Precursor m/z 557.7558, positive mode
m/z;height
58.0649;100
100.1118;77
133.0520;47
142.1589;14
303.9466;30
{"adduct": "[M+H]+", "neutral_mass": "556.7482", "formula": "C9H6I3NO3", "smiles": "Ic1c(NC(C)=O)c(I)cc(I)c1C(=O)O", "name": "Acetrizoic acid", "instrument": "Orbitrap ID-X, MSn scans merged into one pseudo-MS2", "collision_energy": "NCE 20/30/40/60 merged"}
